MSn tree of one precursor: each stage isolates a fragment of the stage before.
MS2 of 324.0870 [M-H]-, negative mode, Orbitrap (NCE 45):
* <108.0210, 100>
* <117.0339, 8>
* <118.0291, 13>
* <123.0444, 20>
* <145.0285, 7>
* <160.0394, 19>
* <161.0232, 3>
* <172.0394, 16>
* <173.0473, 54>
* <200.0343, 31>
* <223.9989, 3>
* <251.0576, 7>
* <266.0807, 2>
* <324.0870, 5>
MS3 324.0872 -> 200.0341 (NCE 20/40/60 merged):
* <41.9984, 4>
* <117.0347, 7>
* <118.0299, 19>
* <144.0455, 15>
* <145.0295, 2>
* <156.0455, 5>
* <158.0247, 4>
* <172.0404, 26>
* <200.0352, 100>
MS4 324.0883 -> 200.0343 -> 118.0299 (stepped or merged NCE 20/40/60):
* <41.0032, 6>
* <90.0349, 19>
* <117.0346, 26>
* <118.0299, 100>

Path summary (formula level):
C18H14NO5- -(C7H8O2)-> C11H6NO3- -(C4H2O2)-> C7H4NO-
- Formula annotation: C18H15NO5
- Structure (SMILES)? c1(NC(=O)COc2ccc(OC)cc2)cc(=O)oc2ccccc12
